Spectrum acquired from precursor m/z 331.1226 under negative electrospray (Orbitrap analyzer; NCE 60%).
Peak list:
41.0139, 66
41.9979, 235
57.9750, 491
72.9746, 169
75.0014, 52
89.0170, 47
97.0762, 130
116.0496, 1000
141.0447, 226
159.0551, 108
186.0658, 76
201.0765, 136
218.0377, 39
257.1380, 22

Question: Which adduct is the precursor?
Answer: [M-H]-
Question: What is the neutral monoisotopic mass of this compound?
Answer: 332.1307
Question: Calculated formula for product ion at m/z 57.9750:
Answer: CNS-
Question: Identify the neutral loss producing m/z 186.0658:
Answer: C6H11NOS
Question: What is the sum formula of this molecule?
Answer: C16H20N4O2S
Question: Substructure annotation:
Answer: amide, aniline nitrogen, thioether, benzene ring, pyrimidine
Question: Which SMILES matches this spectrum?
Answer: CC(C)(C)NC(=O)CSc1nc(=O)c(-c2ccccc2)c(N)[nH]1
